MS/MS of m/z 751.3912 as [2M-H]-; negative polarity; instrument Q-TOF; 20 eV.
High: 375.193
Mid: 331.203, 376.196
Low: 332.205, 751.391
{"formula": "C20H28N2O5", "smiles": "COc1ccc(C(NC(=O)C2CCCN(C(=O)C(C)(C)C)C2)C(=O)O)cc1"}
